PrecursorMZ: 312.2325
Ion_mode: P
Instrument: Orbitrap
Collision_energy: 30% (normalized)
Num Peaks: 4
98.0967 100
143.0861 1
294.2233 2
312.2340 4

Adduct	[M+H]+
Formula	C21H29NO
Precursor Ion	C21H30NO+
Rdbe	8
Class	Organonitrogen compounds / Amines
Smiles	C(O)(CCN1CCCCC1)(c1ccccc1)C1CC2C=CC1C2
Name	biperiden
